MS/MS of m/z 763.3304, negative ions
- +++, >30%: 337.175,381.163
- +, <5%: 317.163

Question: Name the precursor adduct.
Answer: [2M-H]-
Question: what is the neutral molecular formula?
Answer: C22H23FN2O3
Question: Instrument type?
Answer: Bruker timsTOF Pro 2
Question: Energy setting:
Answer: stepped 20/40/60 eV
Question: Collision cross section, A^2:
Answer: 278.3
